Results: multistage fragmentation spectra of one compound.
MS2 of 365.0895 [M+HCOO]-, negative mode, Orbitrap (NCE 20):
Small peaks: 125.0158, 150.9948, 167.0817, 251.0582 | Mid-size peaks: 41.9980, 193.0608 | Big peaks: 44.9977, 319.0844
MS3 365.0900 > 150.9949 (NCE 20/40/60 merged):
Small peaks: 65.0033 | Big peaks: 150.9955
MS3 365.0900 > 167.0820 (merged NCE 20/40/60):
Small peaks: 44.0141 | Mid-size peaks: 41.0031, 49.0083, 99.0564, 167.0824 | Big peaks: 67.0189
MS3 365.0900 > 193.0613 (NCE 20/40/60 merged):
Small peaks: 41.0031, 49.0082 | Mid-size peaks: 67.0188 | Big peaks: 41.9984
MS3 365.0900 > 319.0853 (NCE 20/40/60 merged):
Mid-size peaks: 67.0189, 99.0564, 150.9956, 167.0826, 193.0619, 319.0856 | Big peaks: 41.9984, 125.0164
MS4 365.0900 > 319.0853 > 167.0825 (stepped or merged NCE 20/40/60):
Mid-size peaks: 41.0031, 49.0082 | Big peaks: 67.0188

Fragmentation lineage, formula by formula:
C17H18ClN2O5- -(C9H14N2O4)-> C8H4ClO-
C17H18ClN2O5- -(C9H7ClO3)-> C8H11N2O2-
C17H18ClN2O5- -(C8H9ClO2)-> C9H9N2O3-
C17H18ClN2O5- -(CH2O2)-> C16H16ClN2O3- -(C8H5ClO)-> C8H11N2O2-
Formula	C16H17ClN2O3
Smiles	O=C(Cc1ccc(Cl)cc1)NCCCNC(=O)c1ccco1
